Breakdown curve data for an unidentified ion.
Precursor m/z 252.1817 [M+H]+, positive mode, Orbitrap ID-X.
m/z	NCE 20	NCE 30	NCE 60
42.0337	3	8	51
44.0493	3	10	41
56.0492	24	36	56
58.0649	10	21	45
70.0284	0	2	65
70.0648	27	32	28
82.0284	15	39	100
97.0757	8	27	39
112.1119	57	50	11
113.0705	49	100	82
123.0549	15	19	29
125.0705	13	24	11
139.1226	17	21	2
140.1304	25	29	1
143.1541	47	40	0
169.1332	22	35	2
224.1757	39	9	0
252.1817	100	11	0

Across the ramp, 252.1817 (C12H22N5O+) is the base peak at the low end and 82.0284 (C4H4NO+) at the high end.
- Which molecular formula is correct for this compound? C12H21N5O
- Suggested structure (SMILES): CC(C)C1CN(C)CCN1C(=O)c1cnnn1C
